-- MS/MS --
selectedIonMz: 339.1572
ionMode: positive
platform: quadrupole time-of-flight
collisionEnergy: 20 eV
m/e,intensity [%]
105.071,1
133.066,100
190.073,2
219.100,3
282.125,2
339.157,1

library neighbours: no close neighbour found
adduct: [M+H]+
neutral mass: 338.1491
formula: C17H18N6O2
precursor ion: C17H19N6O2+
smiles: Cc1c(C(=O)NCc2cccc3c2OCC3)nnn1-c1ccn(C)n1
